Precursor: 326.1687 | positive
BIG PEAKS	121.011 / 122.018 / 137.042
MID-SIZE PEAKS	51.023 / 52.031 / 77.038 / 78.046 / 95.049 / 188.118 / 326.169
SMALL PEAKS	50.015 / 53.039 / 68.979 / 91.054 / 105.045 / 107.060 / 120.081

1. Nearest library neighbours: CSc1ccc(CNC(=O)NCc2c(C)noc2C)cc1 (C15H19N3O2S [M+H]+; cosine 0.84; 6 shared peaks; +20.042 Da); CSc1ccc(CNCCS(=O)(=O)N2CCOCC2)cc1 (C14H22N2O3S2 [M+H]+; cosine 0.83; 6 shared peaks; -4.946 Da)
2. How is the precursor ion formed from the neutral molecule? [M+H]+
3. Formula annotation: C19H23N3S
4. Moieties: tertiary amine; thioether; benzene ring; pyridine; pyrrolidine
5. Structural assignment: CSc1ccc(CN2CCC3CN(c4ccccn4)CC32)cc1
6. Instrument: Orbitrap ID-X, MSn scans merged into one pseudo-MS2
7. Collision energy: stepped or merged NCE 20/30/40/60
